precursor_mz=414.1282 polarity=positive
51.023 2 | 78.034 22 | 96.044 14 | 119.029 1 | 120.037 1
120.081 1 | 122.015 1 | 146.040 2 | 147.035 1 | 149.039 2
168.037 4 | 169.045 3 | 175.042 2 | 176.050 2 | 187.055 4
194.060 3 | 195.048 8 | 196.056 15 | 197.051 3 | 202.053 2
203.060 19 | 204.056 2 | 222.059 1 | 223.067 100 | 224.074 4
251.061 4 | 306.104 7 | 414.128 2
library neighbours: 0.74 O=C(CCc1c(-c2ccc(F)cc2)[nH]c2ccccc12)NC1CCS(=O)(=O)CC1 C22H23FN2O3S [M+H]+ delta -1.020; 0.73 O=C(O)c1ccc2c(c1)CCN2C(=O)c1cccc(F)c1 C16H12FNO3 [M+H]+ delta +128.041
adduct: [M+H]+
neutral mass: 413.1209
candidate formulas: C21H20FN3O3S (0.0 ppm), C14H28N3O5PS2 (+0.3 ppm), C11H18F3N9O3S (+0.9 ppm), C17H23ClF3NO5 (-1.8 ppm), C14H24ClF4NO6 (-4.6 ppm); 88 CHNOPSFCl formulas within 5 ppm
formula: C21H20FN3O3S
rdbe: 13
smiles: COC(=O)C(CCSC)NC(=O)c1cc(-c2ccccn2)nc2cc(F)ccc12
instrument: Orbitrap ID-X, MSn scans merged into one pseudo-MS2
collision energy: merged NCE 20/40/45/60
